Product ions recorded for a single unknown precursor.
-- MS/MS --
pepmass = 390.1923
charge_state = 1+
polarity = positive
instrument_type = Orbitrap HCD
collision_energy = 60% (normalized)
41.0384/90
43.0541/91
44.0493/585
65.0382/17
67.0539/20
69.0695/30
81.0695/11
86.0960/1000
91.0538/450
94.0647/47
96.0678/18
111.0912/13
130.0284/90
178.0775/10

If [M+H]+ is correct, the neutral compound is 390.1923 - 1.0073 = 389.1850 Da.
Mass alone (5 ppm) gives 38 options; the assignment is C22H23N5O2, error -0.4 ppm, RDBE 14.
The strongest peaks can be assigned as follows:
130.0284 C8H4NO+, loss of C14H20N4O
91.0538 C7H7+, loss of C15H17N5O2; benzyl/tropylium
86.0960 C5H12N+, loss of C17H12N4O2
44.0493 C2H6N+, loss of C20H18N4O2
43.0541 C3H7+, loss of C19H17N5O2
Spectrum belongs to 4-[3-(1-amino-3-methylbutyl)-1,2,4-oxadiazol-5-yl]-2-benzyl-1,2-dihydrophthalazin-1-one (C22H23N5O2); structure given as CC(C)CC(N)c1noc(-c2nn(Cc3ccccc3)c(=O)c3ccccc23)n1.
